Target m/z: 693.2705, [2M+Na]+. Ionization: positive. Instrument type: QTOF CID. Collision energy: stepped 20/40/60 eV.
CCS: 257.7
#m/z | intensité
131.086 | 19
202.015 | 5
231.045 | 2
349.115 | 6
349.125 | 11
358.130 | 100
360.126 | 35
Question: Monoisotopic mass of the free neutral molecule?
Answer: 335.1401
Question: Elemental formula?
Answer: C17H22ClN3O2
Question: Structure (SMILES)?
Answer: CC1CC1C(NC(=O)CN1CCCNC1=O)c1ccc(Cl)cc1
